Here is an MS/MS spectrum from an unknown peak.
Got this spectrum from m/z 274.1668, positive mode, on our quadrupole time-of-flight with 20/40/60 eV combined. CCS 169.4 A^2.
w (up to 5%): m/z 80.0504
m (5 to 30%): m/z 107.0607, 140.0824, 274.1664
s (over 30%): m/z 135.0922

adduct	[M+H]+
neutral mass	273.1590
formula	C14H19N5O
rdbe	8
smiles	Cc1cc(NCc2cnn3c2CCCC3)nc(OC)n1
